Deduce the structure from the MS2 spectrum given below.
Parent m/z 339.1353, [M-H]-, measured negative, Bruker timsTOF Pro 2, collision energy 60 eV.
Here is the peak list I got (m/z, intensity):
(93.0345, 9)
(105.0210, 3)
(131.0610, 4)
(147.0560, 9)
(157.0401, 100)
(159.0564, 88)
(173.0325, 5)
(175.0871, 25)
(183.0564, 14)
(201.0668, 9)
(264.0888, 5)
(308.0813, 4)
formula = C19H20N2O4
smiles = COc1cccc(C(=O)Nc2ccc3c(c2)CCCC(=O)N3)c1OC
